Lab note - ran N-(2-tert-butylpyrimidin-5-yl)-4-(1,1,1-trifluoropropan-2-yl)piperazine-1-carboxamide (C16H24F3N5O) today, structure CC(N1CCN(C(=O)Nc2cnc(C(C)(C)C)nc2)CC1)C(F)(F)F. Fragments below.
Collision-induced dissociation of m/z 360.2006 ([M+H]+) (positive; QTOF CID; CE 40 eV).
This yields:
strong (>30%): 178.098 [C9H12N3O+]
medium (5-30%): 163.075 183.111 [C7H14F3N2+]
CCS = 193.9
